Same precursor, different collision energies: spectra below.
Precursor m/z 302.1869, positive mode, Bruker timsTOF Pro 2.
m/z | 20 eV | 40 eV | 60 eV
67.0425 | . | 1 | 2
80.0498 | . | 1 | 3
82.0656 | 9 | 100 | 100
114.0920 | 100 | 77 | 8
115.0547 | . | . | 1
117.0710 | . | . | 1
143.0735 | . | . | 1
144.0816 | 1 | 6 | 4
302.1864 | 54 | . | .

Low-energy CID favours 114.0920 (C6H12NO+), whereas high-energy CID favours 82.0656 (C5H8N+).
adduct	[M+H]+
fragments	114.0920 C6H12NO+, 82.0656 C5H8N+
formula	C17H23N3O2
smiles	COC1CC(C(=O)NCCc2c[nH]c3ccccc23)N(C)C1
